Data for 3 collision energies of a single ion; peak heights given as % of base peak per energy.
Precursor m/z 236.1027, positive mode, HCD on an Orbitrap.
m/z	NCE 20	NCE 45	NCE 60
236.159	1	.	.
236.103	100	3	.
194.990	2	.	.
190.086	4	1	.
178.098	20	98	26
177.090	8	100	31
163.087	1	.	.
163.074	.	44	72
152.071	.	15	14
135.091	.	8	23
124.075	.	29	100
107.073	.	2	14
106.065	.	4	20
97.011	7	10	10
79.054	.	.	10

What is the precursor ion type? [M+H]+
Give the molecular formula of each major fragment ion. 178.098 C9H12N3O+; 177.090 C9H11N3O+; 163.074 C8H9N3O+
Neutral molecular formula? C11H13N3O3
Structure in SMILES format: Cc1cc(C)c2c(OCC(=O)O)nn(C)c2n1
